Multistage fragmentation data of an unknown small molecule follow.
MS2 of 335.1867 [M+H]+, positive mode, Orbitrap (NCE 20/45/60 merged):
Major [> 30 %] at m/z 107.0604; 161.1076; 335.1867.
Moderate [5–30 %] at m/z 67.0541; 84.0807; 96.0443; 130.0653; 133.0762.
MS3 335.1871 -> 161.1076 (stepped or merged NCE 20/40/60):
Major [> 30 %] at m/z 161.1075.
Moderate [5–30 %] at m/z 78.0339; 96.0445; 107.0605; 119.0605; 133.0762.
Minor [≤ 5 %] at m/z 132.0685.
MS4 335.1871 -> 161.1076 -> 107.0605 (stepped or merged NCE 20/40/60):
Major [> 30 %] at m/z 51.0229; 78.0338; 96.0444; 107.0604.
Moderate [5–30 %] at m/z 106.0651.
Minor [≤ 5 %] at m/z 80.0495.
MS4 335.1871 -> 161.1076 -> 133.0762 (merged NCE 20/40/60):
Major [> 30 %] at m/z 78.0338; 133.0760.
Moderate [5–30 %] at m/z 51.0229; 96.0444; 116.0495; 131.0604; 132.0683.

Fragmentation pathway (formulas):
C20H23N4O+ -(C10H10N2O)-> C10H13N2+ -(C4H6)-> C6H7N2+
C20H23N4O+ -(C10H10N2O)-> C10H13N2+ -(C2H4)-> C8H9N2+
Formula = C20H22N4O
Smiles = N#Cc1ccc(CCC(=O)NCC2CCCN2c2ccccn2)cc1
